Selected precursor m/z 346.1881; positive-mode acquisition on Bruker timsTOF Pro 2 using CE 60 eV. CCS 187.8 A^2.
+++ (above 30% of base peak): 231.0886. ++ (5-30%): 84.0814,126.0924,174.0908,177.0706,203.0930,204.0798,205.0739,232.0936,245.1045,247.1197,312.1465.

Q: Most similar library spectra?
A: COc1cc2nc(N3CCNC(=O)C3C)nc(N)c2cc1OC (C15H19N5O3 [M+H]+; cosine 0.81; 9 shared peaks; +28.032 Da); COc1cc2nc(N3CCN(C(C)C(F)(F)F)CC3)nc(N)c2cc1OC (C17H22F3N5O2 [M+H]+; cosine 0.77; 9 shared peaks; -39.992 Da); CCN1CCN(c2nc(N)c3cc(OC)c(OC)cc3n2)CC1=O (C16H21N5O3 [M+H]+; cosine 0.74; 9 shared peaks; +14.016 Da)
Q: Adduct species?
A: [M+H]+
Q: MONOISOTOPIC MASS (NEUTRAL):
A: 345.1801
Q: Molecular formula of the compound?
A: C17H23N5O3
Q: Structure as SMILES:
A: N1(c2nc(N)c3cc(OC)c(OC)cc3n2)CCN(C(C)=O)CC1C
